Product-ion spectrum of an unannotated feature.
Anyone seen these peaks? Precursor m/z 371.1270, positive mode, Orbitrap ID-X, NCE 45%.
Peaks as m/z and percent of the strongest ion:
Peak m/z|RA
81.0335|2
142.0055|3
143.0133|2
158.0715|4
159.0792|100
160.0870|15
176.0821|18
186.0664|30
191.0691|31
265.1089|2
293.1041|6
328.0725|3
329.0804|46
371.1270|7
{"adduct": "[M+H]+", "formula": "C19H19ClN4O2", "groups": "amide; benzene ring; pyridine; pyrazole; aryl chloride", "smiles": "CCCOc1ccc(NC(=O)c2cncc(-c3cnn(C)c3)c2)cc1Cl"}
